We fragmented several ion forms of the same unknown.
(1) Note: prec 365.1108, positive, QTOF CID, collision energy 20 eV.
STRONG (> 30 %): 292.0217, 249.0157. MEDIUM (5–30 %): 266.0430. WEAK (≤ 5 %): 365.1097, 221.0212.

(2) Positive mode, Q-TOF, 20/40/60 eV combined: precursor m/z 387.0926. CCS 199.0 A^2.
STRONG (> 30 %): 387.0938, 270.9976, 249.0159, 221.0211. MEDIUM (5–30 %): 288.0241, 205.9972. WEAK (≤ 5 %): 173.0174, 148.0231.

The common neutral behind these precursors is 364.1035 from 365.1108 as [M+H]+; 364.1034 from 387.0926 as [M+Na]+.
Question: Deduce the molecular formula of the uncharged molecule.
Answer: C16H20N4O2S2
Question: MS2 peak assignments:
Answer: from the [M+Na]+ precursor, 288.0241 C11H11N3NaOS2+; 270.9976 C11H8N2NaOS2+; 249.0159 C11H9N2OS2+; 221.0211 C10H9N2S2+
Question: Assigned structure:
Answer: CC(C)(C)NC(=O)NC(=O)CSc1ncnc2sc3c(c12)CCC3
